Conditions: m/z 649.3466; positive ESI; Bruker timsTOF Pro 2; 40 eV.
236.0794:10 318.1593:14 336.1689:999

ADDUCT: [2M+Na]+
NEUTRAL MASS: 313.1790
FORMULA: C18H23N3O2
FRAGMENTS: 336.1689 C18H23N3NaO2+
SMILES: Cc1ccc(-n2nc(NC(=O)C(C)(O)C3CCC3)cc2C)cc1
NAME: 2-cyclobutyl-2-hydroxy-N-[5-methyl-1-(4-methylphenyl)-1H-pyrazol-3-yl]propanamide
